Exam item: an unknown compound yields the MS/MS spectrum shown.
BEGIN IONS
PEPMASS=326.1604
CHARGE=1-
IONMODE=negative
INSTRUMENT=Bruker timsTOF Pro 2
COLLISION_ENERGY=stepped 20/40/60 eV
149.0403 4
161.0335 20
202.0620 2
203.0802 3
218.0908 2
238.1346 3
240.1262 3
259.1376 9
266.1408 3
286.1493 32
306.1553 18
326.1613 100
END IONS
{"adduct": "[M-H]-", "neutral_mass": "327.1671", "precursor_ion": "C15H19F3N5-", "fragments": "306.1553 C15H18F2N5-; 286.1493 C15H17FN5-; 203.0802 C9H10F3N2-; 161.0335 C6H4F3N2-", "neutral_losses": "FH (hydrogen fluoride) to 306.1553", "formula": "C15H20F3N5", "rdbe": "7", "groups": "tertiary amine, piperidine, pyrazole, trifluoromethyl", "smiles": "FC(F)(F)c1cc(C2CCCN(CCCc3cn[nH]c3)C2)n[nH]1", "name": "1-[3-(1H-pyrazol-4-yl)propyl]-3-[5-(trifluoromethyl)-1H-pyrazol-3-yl]piperidine"}
